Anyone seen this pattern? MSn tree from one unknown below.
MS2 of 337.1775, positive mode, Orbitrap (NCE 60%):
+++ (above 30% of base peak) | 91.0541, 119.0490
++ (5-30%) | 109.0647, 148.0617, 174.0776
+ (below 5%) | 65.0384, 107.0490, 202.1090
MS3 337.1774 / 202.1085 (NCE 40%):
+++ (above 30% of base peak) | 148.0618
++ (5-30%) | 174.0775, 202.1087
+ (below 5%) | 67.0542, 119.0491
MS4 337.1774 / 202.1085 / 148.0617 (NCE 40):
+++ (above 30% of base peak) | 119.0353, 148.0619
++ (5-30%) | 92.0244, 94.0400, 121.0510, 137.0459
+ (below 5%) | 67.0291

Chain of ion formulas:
C18H21N6O+, minus C8H9NO gives C10H12N5+, minus C4H6 gives C6H6N5+
{"adduct": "[M+H]+", "formula": "C18H20N6O", "smiles": "Cc1ccccc1C(=O)NC1CCN(c2ncnc3nc[nH]c23)CC1"}
